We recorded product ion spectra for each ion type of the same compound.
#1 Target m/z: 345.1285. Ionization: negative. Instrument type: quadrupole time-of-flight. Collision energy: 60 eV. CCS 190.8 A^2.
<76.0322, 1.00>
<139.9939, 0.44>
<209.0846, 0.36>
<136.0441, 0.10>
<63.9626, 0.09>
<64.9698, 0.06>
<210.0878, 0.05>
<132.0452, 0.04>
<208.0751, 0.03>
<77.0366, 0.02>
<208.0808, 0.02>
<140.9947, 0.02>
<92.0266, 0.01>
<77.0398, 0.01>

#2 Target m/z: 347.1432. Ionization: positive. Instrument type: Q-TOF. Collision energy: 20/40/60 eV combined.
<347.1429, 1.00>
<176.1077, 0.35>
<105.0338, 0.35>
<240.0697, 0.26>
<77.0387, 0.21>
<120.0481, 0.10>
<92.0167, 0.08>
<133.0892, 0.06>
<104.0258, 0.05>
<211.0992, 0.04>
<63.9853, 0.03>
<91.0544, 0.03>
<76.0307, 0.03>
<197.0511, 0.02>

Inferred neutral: 346.1358 from 345.1285 as [M-H]-; 346.1359 from 347.1432 as [M+H]+
formula	C18H22N2O3S
fragments	from the [M-H]- precursor, 209.0846 C14H11NO-; 139.9939 C6H4O2S-; 136.0441 C4H10NO2S-; 76.0322 C6H4-; 63.9626 O2S-
name	4-(diethylsulfamoyl)-N-(3-methylphenyl)benzamide
smiles	CCN(CC)S(=O)(=O)c1ccc(C(=O)Nc2cccc(C)c2)cc1
